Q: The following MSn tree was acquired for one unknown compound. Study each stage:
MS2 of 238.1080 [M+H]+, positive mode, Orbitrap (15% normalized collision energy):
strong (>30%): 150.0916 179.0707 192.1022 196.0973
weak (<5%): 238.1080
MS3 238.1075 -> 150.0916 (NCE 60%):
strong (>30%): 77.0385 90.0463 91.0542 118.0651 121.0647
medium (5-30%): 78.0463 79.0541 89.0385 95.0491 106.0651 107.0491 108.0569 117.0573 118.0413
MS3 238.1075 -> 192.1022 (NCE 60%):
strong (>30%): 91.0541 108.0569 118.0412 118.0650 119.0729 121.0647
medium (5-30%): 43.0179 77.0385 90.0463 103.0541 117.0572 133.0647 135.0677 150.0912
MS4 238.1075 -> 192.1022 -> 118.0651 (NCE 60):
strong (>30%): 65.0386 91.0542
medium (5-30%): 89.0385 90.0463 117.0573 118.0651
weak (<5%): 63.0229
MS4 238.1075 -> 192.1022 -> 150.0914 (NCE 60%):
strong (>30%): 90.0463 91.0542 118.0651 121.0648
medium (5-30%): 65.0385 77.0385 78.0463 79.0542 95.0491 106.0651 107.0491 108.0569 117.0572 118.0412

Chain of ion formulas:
C12H16NO4+ -(C3H4O3)-> C9H12NO+
C12H16NO4+ -(CH2O2)-> C11H14NO2+ -(C3H6O2)-> C8H8N+
C12H16NO4+ -(CH2O2)-> C11H14NO2+ -(C2H2O)-> C9H12NO+
Which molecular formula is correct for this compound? C12H15NO4
Which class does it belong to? Carboxylic acids and derivatives / Amino acids, peptides, and analogues
Write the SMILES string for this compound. COc1ccc(CC(NC(C)=O)C(=O)O)cc1
Which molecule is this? 2-acetamido-3-(4-methoxyphenyl)propanoic Acid
